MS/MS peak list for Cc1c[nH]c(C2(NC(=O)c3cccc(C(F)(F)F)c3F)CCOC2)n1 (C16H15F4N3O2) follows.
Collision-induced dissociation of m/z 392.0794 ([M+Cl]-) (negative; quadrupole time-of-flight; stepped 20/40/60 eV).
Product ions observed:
strong (>30%): 336.0981 [C16H13F3N3O2-] 356.1033 [C16H14F4N3O2-]
medium (5-30%): 149.0720 [C8H9N2O-] 206.0239 [C8H4F4NO-] 288.0764 [C12H10F4N3O-] 318.0857 [C16H11F3N3O-]
weak (<5%): 121.0772 [C7H9N2-] 163.0157 319.0977
